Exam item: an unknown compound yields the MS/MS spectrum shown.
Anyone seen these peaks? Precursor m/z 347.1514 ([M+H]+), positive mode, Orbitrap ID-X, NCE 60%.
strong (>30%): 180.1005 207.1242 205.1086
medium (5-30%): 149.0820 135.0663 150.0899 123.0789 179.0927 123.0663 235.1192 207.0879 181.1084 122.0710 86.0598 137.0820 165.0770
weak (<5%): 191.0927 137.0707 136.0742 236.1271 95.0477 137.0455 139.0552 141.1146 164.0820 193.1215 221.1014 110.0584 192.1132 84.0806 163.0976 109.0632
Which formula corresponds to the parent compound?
C17H19FN4O3
Suggested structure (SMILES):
CC(Oc1ccc(F)cc1)C(=O)Nc1cc(N2CCOCC2)ncn1
